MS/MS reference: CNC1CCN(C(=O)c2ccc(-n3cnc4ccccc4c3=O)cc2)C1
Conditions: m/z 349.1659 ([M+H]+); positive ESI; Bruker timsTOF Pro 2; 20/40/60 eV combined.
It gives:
strong (>30%): 349.166 [C20H21N4O2+] 249.067 [C15H9N2O2+]
medium (5-30%): 221.072 [C14H9N2O+] 129.045 [C8H5N2+] 121.029
weak (<5%): 318.124 [C19H16N3O2+] 193.076 [C13H9N2+] 192.070 [C13H8N2+] 166.066 130.029 [C8H4NO+] 102.034 [C7H4N+] 93.034
Collision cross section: 195.4
